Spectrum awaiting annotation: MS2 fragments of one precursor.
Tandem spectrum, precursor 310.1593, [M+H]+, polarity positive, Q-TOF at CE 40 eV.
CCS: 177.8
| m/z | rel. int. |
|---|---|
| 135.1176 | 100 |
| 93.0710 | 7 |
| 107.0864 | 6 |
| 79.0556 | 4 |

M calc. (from [M+H]+): 310.1593 - 1.0073 = 309.1520 Da
Accurate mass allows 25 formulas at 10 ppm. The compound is C15H23N3O2S (+3.0 ppm, 6 rings plus double bonds).
Observed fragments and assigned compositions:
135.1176 C10H15+, loss of C5H9N3O2S
107.0864 C8H11+, loss of C7H13N3O2S
93.0710 C7H9+, loss of C8H15N3O2S
79.0556 C6H7+, loss of C9H17N3O2S
Cleaved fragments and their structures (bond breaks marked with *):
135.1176 *C12CC3CC(CC(C3)C1)C2
The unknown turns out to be N-(adamantan-1-yl)-1,2-dimethyl-1H-imidazole-4-sulfonamide; its formula is C15H23N3O2S and its SMILES is Cc1nc(S(=O)(=O)NC23CC4CC(CC(C4)C2)C3)cn1C.
